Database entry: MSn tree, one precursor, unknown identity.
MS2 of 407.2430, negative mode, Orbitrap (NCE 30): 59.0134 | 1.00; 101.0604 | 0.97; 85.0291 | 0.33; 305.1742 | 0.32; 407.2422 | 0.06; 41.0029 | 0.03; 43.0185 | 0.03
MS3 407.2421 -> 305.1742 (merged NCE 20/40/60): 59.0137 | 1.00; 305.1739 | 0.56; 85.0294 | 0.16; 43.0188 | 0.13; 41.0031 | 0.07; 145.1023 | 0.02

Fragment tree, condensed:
C23H35O6- -(C5H10O2)-> C18H25O4-
Name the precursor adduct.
[M-H]-
From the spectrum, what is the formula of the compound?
C23H36O6
Ontology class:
Hydroxy acids and derivatives / Medium-chain hydroxy acids and derivatives
To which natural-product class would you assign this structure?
Polyketides / Cyclic polyketides / Monacolins and Monacolin derivatives
Record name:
Mevinic acid
Which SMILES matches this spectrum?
CC(CC)C(=O)OC1CCC=C2C=CC(C)C(CCC(O)CC(O)CC(=O)O)C21
What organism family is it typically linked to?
Trichocomaceae
